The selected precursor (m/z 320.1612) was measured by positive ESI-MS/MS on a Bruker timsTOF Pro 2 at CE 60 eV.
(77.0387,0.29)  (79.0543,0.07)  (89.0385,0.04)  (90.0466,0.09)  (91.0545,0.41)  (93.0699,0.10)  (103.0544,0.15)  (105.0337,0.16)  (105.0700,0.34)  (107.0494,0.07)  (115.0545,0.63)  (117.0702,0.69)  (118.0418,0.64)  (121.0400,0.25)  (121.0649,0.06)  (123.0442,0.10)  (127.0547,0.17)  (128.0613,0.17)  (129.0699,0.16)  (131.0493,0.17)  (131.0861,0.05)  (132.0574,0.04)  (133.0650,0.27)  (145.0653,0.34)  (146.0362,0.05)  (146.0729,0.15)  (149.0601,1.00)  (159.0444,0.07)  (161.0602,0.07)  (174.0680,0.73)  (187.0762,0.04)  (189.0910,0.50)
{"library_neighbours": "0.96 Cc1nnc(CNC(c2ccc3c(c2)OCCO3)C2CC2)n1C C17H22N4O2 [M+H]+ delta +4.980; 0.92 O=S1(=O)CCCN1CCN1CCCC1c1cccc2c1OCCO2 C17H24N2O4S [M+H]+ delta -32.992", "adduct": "[M+H]+", "candidate_formulas": "C11H24F3N3O2S (-0.7 ppm), C16H21N3O4 (+2.2 ppm), C19H20F3N (-2.7 ppm), C14H18FN7O (-5.5 ppm); 31 CHNOPSFCl formulas within 10 ppm", "formula": "C16H21N3O4", "fragments": "189.0910 C12H13O2+, 149.0601 C9H9O2+, 145.0653 C10H9O+, 117.0702 C9H9+, 115.0545 C9H7+, 105.0700 C8H9+, 91.0545 C7H7+, 77.0387 C6H5+", "smiles": "NC(=O)NC(=O)CCN1CCCC1c1cccc2c1OCCO2"}
